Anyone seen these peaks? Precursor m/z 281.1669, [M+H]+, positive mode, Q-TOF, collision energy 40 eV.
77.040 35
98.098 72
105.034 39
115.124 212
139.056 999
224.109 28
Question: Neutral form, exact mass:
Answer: 280.1587
Question: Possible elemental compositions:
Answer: C8H21FN8S (+0.8 ppm), C14H26ClFO2 (-3.3 ppm), C15H21FN2O2 (+3.3 ppm), C18H20N2O (+7.4 ppm), C12H25FN2O2S (-8.8 ppm); 14 CHNOPSFCl formulas within 10 ppm
Question: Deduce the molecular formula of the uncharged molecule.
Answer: C15H21FN2O2
Question: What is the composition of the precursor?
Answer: C15H22FN2O2+
Question: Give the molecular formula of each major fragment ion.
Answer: 139.056 C8H8FO+; 115.124 C6H15N2+; 98.098 C6H12N+
Question: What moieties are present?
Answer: amide, methoxy, secondary amine, benzene ring, piperazine, aryl fluoride
Question: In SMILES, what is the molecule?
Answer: COc1ccc(CC(=O)N2CC(C)NC(C)C2)cc1F
